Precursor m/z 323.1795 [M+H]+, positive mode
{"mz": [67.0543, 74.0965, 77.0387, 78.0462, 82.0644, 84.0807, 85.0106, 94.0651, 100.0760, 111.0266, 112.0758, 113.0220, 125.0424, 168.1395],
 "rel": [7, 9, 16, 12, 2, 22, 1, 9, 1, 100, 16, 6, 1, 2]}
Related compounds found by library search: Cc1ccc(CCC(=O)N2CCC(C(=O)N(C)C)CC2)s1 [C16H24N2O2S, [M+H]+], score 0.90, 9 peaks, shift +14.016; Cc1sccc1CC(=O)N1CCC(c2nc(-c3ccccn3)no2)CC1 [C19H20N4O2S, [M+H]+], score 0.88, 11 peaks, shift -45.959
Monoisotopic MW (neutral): 322.1715
Assigned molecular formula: C17H26N2O2S
Class-specific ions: 84.0807 = tetrahydropyridinium (piperidine type)
Q: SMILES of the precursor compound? CCN(CC)C(=O)C1CCN(C(=O)Cc2ccc(C)s2)CC1
Title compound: N,N-diethyl-1-[2-(5-methylthiophen-2-yl)acetyl]piperidine-4-carboxamide
Instrument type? Bruker timsTOF Pro 2
Energy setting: 60 eV
CCS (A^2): 177.8
